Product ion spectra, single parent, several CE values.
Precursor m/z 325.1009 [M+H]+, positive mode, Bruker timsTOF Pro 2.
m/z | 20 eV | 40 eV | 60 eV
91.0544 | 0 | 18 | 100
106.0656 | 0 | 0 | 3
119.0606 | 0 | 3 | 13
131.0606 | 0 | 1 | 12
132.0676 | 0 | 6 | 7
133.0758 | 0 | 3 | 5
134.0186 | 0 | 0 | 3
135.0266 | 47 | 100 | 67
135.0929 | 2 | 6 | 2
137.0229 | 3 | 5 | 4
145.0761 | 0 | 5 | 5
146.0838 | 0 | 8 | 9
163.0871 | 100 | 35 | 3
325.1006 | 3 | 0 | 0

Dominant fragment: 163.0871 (C9H11N2O+) at low energy, 91.0544 (C7H7+) at high energy.
Fragments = 163.0871 C9H11N2O+; 135.0266 C8H7S+; 131.0606 C8H7N2+; 119.0606 C7H7N2+; 91.0544 C7H7+
Formula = C18H16N2O2S
Smiles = CN1C(=O)CN(C(=O)C2CSc3ccccc32)c2ccccc21
